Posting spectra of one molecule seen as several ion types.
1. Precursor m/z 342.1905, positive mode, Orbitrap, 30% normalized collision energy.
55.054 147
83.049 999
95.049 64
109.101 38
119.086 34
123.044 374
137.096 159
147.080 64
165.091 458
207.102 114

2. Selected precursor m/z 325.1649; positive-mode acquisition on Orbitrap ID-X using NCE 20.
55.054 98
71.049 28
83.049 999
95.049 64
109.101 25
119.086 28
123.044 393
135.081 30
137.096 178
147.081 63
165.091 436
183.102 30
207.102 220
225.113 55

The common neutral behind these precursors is 324.1567 from 342.1905 as [M+NH4]+, 324.1576 from 325.1649 as [M+H]+.
{"formula": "C17H24O6", "fragments": "from the [M+H]+ precursor, 207.102 C12H15O3+; 165.091 C10H13O2+; 137.096 C9H13O+; 123.044 C7H7O2+; 83.049 C5H7O+", "class": "Lipids and lipid-like molecules > Prenol lipids > Monoterpenoids", "np_class": "Terpenoids / Sesquiterpenoids / Germacrane sesquiterpenoids", "smiles": "CC(=O)OC1C(=O)C(CO)=CC(OC(=O)C(C)=CC)C1C(C)C"}
